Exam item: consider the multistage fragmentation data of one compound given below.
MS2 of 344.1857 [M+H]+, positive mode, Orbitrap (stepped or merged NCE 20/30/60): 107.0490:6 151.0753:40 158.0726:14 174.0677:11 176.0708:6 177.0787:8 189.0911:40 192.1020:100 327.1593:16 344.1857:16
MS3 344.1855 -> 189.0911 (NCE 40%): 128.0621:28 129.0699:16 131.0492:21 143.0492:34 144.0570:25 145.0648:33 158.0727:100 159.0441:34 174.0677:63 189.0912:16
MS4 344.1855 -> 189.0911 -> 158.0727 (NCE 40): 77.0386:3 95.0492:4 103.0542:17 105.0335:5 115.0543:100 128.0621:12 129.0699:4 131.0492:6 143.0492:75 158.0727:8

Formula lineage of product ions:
C20H26NO4+ -(C8H13NO2)-> C12H13O2+ -(CH3O)-> C11H10O+
Chemical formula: C20H25NO4
Structure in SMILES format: COc1ccc(CC2NCCc3cc(OC)c(OC)cc32)cc1OC
Library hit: Tetrahydropapaverine
